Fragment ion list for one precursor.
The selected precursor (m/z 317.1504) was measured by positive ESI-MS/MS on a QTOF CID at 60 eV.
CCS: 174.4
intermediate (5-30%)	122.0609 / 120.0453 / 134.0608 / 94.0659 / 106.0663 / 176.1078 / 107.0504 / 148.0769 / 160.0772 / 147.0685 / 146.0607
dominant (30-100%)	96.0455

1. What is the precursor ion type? [M+H]+
2. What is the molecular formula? C17H20N2O4
3. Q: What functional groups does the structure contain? amide, benzene ring
4. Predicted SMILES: CCC1CN(C(=O)COCc2cc(C)on2)c2ccccc2O1
